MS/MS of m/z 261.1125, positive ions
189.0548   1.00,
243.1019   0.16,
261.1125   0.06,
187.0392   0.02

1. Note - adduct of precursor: [M+H-H2O]+
2. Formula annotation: C15H18O5
3. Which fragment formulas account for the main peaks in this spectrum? 243.1019 C15H15O3+, 189.0548 C11H9O3+
4. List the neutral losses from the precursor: H2O (water) to 243.1019
5. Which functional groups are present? alcohol, methoxy, benzene ring
6. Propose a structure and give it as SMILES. COc1ccc2ccc(=O)oc2c1CC(O)C(C)(C)O
7. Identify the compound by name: Meranzin
8. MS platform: Orbitrap ID-X
9. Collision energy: 20% (normalized)
